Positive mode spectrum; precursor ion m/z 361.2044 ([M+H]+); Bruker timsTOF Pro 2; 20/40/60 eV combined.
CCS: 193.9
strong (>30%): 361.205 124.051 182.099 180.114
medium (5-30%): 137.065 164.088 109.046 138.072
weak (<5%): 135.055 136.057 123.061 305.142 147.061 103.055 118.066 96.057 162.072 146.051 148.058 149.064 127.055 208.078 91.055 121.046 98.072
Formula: C19H25FN4O2
Smiles: CCC(C)n1nc(NC(=O)N2CCOC(c3ccc(F)cc3)C2)cc1C
